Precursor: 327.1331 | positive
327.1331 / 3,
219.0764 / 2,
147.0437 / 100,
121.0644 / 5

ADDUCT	[M+H]+
NEUTRAL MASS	326.1267
CANDIDATE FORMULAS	C13H19ClN6O2 (+0.1 ppm), C16H20F2N2OS (-1.9 ppm), C18H18N2O4 (-2.6 ppm), C18H24ClFS (-4.0 ppm); 28 CHNOPSFCl formulas within 5 ppm
FORMULA	C18H18N2O4
SMILES	COc1ccc(CNC(=O)NCc2ccc(-c3ccco3)o2)cc1
INSTRUMENT	Orbitrap ID-X
COLLISION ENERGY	15% (normalized)
